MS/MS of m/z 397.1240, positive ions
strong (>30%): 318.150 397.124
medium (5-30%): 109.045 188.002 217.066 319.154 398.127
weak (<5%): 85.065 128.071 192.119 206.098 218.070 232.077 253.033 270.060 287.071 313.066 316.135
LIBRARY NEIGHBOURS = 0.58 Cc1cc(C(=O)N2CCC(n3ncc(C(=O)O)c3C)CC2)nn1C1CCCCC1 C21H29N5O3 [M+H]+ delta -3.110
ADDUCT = [M+H]+
NEUTRAL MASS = 396.1155
CANDIDATE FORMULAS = C13H24F3O8P (+1.6 ppm), C18H21FN2O5S (+3.0 ppm), C15H23ClF2N4O2S (-7.8 ppm); 175 CHNOPSFCl formulas within 10 ppm
FORMULA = C18H21FN2O5S
FRAGMENTS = 318.150 C18H21FNO3+, 217.066 C13H10FO2+, 109.045 C7H6F+
SMILES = C1(CN(Cc2cccc(F)c2)C(=O)c2cc(S(N)(=O)=O)oc2C)CCCO1
INSTRUMENT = Bruker timsTOF Pro 2
COLLISION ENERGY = 20 eV
CCS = 195.1
